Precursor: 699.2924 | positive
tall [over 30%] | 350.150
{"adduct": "[2M+H]+", "neutral_mass": "349.1426", "formula": "C20H19N3O3", "precursor_ion": "C40H39N6O6+", "rdbe": "13", "instrument": "Bruker timsTOF Pro 2", "collision_energy": "20 eV", "ccs": "253.6"}
